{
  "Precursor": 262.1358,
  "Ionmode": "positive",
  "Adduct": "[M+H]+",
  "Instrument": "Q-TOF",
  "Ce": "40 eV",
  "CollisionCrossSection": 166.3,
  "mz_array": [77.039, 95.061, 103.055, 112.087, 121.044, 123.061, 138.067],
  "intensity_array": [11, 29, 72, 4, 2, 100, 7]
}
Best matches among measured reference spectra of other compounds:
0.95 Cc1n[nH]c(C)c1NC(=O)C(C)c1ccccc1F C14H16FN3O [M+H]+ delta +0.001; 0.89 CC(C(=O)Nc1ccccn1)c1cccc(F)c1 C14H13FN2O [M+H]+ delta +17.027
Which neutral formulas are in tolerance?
C6H18ClF2N7 (+1.9 ppm), C14H16FN3O (+3.0 ppm), C14H19N3S (-5.5 ppm), C8H18F3N3O3 (-5.8 ppm), C9H16F5N3 (+8.0 ppm); 13 CHNOPSFCl formulas within 10 ppm
Neutral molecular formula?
C14H16FN3O
Structure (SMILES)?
Cc1n[nH]c(C)c1NC(=O)C(C)c1cccc(F)c1
